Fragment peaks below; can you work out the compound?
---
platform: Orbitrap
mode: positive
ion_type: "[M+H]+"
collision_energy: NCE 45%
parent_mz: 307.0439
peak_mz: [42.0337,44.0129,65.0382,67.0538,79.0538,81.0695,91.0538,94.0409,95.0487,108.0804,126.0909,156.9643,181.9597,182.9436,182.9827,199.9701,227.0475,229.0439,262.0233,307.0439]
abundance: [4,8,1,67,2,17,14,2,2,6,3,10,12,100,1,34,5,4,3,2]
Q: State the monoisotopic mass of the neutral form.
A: 306.0368
Q: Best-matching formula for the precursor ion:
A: C14H16BrN2O+
Q: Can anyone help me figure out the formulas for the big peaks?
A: 199.9701 C7H7BrNO+, 182.9436 C7H4BrO+, 67.0538 C5H7+
Q: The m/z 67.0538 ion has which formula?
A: C5H7+
Q: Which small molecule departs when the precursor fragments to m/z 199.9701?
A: C7H9N
Q: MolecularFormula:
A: C14H15BrN2O
Q: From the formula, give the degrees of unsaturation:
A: 8
Q: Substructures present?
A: amide; benzene ring; aryl bromide
Q: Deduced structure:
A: O=C(NN=C1CC2CCC1C2)c1ccccc1Br
